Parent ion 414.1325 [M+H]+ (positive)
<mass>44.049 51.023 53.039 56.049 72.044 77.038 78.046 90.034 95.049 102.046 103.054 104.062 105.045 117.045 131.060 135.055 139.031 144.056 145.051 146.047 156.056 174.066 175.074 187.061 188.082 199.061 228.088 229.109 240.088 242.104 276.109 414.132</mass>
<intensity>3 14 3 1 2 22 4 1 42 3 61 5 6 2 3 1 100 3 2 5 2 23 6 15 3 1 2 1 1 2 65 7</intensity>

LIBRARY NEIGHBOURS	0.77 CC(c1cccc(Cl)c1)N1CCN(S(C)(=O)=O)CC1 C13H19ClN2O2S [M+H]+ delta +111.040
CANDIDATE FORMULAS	C15H25FNO9P (+0.3 ppm), C14H27ClF3NO5S (+0.4 ppm), C20H20ClN5O3 (-0.6 ppm), C16H21FN5O5P (-2.9 ppm), C20H23Cl2F2N3 (+3.7 ppm); 87 CHNOPSFCl formulas within 5 ppm
FORMULA	C20H20ClN5O3
FRAGMENTS	276.109 C12H14N5O3+; 187.061 C9H7N4O+; 174.066 C9H8N3O+; 139.031 C8H8Cl+; 104.062 C8H8+; 103.054 C8H7+; 77.038 C6H5+; 51.023 C4H3+
DIAGNOSTIC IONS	77.038 = phenyl
SMILES	CC(c1ccccc1Cl)N1CCN(c2cc3nc[nH]c(=O)c3cc2[N+](=O)[O-])CC1
INSTRUMENT	Orbitrap ID-X, MSn scans merged into one pseudo-MS2
COLLISION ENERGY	merged NCE 20/30/40/60
